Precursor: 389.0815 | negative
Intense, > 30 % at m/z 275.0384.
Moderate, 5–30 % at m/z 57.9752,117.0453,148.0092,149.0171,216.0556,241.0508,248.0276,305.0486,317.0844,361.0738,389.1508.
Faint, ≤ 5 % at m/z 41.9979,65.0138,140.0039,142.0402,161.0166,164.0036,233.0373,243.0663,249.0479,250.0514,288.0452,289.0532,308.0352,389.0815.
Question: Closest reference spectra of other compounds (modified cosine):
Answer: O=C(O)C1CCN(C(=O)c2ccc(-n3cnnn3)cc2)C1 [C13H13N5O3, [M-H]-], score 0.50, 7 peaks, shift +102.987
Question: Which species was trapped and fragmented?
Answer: [M-H]-
Question: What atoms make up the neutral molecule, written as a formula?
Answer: C19H14N6O2S
Question: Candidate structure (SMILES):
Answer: CCOC(=O)c1nnn2c1nc(Sc1nc3ccccc3[nH]1)c1ccccc12
Question: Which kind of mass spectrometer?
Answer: Orbitrap ID-X, MSn scans merged into one pseudo-MS2
Question: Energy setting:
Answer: stepped or merged NCE 20/30/40/60
